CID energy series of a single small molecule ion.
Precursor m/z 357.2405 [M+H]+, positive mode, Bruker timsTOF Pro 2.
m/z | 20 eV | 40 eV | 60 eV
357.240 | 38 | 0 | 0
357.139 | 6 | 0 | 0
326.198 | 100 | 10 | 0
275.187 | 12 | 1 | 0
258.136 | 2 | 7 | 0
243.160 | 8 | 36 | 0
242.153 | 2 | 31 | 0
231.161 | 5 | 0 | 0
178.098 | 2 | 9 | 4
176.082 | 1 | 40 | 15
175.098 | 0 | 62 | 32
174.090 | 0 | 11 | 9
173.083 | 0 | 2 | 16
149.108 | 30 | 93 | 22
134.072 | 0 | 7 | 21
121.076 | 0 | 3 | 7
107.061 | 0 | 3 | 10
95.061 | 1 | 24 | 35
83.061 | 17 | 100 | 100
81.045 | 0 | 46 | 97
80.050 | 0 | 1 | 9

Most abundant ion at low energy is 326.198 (C18H24N5O+); at high energy it is 83.061 (C4H7N2+).
1. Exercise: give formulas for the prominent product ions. 326.198 C18H24N5O+, 275.187 C15H23N4O+, 243.160 C14H19N4+, 176.082 C9H10N3O+, 175.098 C9H11N4+, 173.083 C9H9N4+, 149.108 C9H13N2+, 134.072 C7H8N3+
2. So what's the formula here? C19H28N6O
3. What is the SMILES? CN1C(=O)CCC(NCc2ccnn2C2CCCC2)C1c1nccn1C
